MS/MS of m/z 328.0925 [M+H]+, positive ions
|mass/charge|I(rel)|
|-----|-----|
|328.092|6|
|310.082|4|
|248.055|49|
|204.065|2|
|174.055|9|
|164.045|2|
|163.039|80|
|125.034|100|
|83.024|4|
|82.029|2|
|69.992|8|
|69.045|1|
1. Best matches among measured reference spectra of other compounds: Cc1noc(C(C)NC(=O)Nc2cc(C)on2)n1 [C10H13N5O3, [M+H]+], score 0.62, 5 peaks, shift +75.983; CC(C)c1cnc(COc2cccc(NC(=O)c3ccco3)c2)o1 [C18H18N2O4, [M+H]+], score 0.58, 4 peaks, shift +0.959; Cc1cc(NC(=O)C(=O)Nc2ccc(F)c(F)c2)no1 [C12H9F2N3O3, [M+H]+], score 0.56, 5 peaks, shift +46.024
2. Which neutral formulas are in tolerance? C16H13N3O5 (-0.9 ppm), C13H17ClF3NO3 (+1.0 ppm), C11H22ClN3O2S2 (+3.1 ppm); 34 CHNOPSFCl formulas within 5 ppm
3. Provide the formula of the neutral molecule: C16H13N3O5
4. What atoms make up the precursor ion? C16H14N3O5+
5. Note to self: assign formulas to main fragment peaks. 310.082 C16H12N3O4+; 174.055 C10H8NO2+; 125.034 C5H5N2O2+; 83.024 C3H3N2O+
6. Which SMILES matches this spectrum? C1COc2ccc(-c3cc(C(=O)Nc4cc(C)on4)no3)cc2O1
7. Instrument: Orbitrap ID-X
8. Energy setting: NCE 30%
